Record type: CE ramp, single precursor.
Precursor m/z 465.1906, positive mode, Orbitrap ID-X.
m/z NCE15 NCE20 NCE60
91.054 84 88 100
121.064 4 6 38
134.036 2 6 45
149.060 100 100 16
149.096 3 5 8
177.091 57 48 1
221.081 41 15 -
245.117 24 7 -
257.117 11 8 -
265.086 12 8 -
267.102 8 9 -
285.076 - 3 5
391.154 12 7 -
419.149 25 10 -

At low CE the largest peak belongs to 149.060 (C9H9O2+); by high CE, 91.054 (C7H7+) is largest.
ADDUCT	[M+H-H2O]+
FRAGMENTS	419.149 C25H23O6+; 391.154 C24H23O5+; 265.086 C17H13O3+; 257.117 C16H17O3+; 245.117 C15H17O3+; 221.081 C12H13O4+; 177.091 C11H13O2+; 149.060 C9H9O2+
FORMULA	C27H30O8
SMILES	CCOC(=O)C(Oc1ccccc1OC)C(O)c1cc(OC)c(OCc2ccccc2)c(OC)c1
